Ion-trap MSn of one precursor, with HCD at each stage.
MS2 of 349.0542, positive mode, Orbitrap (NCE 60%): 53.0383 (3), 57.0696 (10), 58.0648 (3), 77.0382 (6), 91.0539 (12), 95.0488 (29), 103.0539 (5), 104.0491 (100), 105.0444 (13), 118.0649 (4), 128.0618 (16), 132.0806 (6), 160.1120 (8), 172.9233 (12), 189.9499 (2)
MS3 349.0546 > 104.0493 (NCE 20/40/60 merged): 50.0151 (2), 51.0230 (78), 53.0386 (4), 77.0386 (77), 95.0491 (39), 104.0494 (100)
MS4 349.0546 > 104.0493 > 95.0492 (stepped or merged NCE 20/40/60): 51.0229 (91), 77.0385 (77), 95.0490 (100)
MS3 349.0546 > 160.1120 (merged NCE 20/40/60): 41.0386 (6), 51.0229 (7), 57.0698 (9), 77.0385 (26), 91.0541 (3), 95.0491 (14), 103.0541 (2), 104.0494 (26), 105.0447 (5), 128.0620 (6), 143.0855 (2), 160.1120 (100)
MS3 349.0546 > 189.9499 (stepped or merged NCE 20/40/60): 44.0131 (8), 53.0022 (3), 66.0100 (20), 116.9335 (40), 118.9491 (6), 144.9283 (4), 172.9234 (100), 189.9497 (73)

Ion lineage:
C16H18BrN2O2+ -(C9H12BrNO2)-> C7H6N+
C16H18BrN2O2+ -(C5H4BrNO2)-> C11H14N+
C16H18BrN2O2+ -(C11H13N)-> C5H5BrNO2+
1. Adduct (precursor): [M+H]+
2. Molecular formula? C16H17BrN2O2
3. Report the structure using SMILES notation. CCCCC(=NNC(=O)c1ccc(Br)o1)c1ccccc1
